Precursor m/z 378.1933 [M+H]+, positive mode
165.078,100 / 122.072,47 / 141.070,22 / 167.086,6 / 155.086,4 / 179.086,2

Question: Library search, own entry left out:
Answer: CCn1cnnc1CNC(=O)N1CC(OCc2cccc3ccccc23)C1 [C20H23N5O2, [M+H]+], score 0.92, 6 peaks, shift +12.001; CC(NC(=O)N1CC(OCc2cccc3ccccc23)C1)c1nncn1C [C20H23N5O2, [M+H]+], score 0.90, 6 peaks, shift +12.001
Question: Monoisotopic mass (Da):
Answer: 377.1852
Question: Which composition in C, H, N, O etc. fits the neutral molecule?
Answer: C21H23N5O2
Question: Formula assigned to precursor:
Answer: C21H24N5O2+
Question: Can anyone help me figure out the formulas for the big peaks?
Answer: 167.086 C13H11+; 165.078 C7H9N4O+; 155.086 C12H11+; 141.070 C11H9+; 122.072 C6H8N3+
Question: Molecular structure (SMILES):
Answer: c1ccc2cccc(COC3CN(C(=O)NCc4nnc5n4CCC5)C3)c2c1
Question: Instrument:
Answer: Bruker timsTOF Pro 2
Question: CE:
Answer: 40 eV
Question: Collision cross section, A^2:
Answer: 195.0
